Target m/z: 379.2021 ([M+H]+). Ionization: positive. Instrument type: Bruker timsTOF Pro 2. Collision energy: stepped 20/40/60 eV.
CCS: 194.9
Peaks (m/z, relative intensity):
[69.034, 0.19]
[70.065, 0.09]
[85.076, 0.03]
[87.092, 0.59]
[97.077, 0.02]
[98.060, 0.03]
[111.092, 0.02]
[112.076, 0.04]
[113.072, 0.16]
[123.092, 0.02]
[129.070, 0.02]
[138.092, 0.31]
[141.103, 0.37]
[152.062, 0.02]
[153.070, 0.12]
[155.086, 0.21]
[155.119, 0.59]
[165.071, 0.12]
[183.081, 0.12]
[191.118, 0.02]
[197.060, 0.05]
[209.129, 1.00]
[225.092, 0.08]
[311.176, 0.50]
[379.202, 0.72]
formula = C23H26N2O3
smiles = O=C(CCOc1ccccc1-c1ccccc1)N1CCN(C(=O)C2CC2)CC1
